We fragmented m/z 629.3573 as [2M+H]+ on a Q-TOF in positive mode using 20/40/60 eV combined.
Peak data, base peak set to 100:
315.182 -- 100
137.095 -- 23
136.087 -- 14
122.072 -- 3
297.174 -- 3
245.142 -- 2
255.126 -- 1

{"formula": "C17H22N4O2", "fragments": "315.182 C17H23N4O2+; 136.087 C7H10N3+; 122.072 C6H8N3+", "smiles": "CC(C)C(=O)Nc1ccc(OCc2nnc(C3CC3)n2C)cc1", "name": "N-{4-[(5-cyclopropyl-4-methyl-4H-1,2,4-triazol-3-yl)methoxy]phenyl}-2-methylpropanamide"}
